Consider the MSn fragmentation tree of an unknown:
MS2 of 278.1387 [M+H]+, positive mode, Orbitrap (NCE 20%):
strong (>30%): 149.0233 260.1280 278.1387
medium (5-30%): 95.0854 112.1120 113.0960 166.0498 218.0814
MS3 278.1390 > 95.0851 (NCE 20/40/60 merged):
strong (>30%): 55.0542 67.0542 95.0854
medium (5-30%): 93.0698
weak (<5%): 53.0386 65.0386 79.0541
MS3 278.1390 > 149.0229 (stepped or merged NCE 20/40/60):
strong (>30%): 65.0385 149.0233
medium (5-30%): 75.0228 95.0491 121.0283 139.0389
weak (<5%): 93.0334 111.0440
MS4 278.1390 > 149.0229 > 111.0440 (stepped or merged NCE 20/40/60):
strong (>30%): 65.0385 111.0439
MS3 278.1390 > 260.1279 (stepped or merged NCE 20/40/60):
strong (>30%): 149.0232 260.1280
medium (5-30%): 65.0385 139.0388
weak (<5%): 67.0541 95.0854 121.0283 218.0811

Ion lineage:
C15H20NO4+ -(C8H9NO4)-> C7H11+
C15H20NO4+ -(C7H15NO)-> C8H5O3+
C15H20NO4+ -(H2O)-> C15H18NO3+
{"formula": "C15H19NO4", "smiles": "O=C(O)c1ccc(C(=O)N2CCCC2CCCO)cc1"}
